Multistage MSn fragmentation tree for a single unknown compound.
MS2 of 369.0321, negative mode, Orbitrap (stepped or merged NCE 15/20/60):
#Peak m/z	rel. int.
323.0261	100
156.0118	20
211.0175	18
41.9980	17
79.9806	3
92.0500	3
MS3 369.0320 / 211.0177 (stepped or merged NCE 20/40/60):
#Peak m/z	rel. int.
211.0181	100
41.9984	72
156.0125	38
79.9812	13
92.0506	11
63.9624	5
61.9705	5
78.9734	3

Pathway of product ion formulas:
C15H14ClN2O5S-, minus C7H7ClO2 gives C8H7N2O3S-
{"adduct": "[M+HCOO]-", "formula": "C14H13ClN2O3S", "smiles": "NS(=O)(=O)c1ccc(CNC(=O)c2ccccc2Cl)cc1"}
